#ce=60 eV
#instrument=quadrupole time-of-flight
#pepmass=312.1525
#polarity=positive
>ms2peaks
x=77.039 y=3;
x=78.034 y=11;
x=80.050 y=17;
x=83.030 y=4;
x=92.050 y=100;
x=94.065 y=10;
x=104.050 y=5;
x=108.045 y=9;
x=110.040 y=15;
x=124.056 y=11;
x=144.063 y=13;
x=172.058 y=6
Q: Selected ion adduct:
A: [M+H]+
Q: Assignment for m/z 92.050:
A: C6H6N+
Q: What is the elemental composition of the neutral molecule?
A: C15H19F2N3O2
Q: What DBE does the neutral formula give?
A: 7
Q: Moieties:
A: urea, pyridine, alkyne
Q: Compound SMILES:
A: C#CC(NC(=O)NCc1cccnc1OCC(F)F)C(C)C
